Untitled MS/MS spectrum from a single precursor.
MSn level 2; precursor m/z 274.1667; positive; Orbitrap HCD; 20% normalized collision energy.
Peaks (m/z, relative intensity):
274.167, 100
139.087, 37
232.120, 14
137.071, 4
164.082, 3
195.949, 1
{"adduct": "[M+H]+", "formula": "C14H19N5O", "smiles": "CCc1cc(NC(=O)c2ccnn2C(C)C)nc(C)n1"}
